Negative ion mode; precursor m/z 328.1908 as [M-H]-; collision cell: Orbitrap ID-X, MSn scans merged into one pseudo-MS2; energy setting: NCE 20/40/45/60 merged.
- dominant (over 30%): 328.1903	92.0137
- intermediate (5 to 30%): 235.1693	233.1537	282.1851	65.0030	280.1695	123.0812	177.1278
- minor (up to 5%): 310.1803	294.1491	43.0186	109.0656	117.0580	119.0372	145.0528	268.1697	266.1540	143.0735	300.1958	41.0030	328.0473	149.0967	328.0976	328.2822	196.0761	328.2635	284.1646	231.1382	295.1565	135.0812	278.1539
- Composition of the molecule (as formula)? C20H27NO3
- Putative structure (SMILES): CC12CCC3C(CCC45OC4C(O)=C(C#N)CC35C)C1CCC2O
- Name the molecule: Trilostane
